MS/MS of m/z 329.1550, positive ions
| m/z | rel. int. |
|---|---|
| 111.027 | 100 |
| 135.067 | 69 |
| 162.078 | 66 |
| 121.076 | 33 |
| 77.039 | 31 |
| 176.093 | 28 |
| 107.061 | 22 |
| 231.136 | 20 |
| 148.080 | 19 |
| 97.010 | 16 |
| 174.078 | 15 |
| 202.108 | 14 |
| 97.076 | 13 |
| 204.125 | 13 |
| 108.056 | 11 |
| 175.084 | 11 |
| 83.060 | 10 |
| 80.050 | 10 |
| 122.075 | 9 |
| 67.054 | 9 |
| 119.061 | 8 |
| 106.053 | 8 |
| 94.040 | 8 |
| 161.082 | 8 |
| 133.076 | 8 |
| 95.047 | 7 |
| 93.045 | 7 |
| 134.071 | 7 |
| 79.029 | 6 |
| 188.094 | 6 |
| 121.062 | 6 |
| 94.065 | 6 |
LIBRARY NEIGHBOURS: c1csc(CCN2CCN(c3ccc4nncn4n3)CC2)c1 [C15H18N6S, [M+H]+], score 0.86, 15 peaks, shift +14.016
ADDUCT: [M+H]+
FORMULA: C16H20N6S
NAME: 1-{3-methyl-[1,2,4]triazolo[4,3-b]pyridazin-6-yl}-4-[2-(thiophen-2-yl)ethyl]piperazine
SMILES: Cc1nnc2ccc(N3CCN(CCc4cccs4)CC3)nn12
INSTRUMENT: Bruker timsTOF Pro 2
COLLISION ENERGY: 60 eV
CCS: 183.6
